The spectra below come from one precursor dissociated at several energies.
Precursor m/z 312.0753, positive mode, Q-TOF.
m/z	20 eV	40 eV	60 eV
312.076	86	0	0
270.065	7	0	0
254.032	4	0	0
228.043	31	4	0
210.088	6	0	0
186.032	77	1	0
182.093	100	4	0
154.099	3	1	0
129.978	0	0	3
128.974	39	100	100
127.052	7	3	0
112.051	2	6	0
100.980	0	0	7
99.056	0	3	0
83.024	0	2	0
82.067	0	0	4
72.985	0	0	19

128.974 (C5H2ClO2+) becomes the base peak at high energy, while 182.093 (C8H12N3O2+) holds that role at low energy.
Q: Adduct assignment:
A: [M+H]+
Q: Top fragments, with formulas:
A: 228.043 C10H11ClNO3+; 186.032 C8H9ClNO2+; 182.093 C8H12N3O2+; 128.974 C5H2ClO2+; 72.985 C3H2Cl+
Q: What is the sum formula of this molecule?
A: C13H14ClN3O4
Q: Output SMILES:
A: Cc1nnc(C2CN(C(=O)c3ccc(Cl)o3)CC(C)O2)o1
